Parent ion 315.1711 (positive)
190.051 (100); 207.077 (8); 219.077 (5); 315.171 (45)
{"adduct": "[M+H]+", "formula": "C18H22N2O3", "fragments": "219.077 C11H11N2O3+, 207.077 C10H11N2O3+, 190.051 C10H8NO3+", "name": "7-(2-cyclopentylazetidine-1-carbonyl)-2,3,4,5-tetrahydro-1,4-benzoxazepin-5-one", "smiles": "O=C1NCCOc2ccc(C(=O)N3CCC3C3CCCC3)cc21", "instrument": "Bruker timsTOF Pro 2", "collision_energy": "20 eV", "ccs": "178.1"}
